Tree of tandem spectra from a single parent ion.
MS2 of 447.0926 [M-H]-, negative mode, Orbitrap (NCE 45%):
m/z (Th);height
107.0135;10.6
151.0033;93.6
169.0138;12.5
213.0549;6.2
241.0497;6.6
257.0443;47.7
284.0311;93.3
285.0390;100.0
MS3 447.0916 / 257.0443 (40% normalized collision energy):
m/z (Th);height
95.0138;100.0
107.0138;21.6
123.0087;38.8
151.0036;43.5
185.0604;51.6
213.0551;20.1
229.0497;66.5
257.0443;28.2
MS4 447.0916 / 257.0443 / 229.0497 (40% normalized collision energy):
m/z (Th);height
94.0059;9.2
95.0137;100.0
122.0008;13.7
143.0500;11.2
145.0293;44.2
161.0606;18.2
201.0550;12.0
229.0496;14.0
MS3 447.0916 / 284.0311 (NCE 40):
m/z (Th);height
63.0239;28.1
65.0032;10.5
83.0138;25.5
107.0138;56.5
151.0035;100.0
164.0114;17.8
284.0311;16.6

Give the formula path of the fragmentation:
C21H19O11-, minus C7H10O6 gives C14H9O5-, minus CO gives C13H9O4-
C21H19O11-, minus C6H11O5 gives C15H8O6-
- State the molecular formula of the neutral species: C21H20O11
- Pathway/superclass/class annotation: Shikimates and Phenylpropanoids; Flavonoids; Flavonols
- Structure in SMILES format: Oc1cc(OC2OC(CO)C(O)C(O)C2O)cc2oc(-c3ccc(O)cc3)c(O)c(=O)c12
- Isolated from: Sedum sarmentosum, Maclura pomifera and 30 more
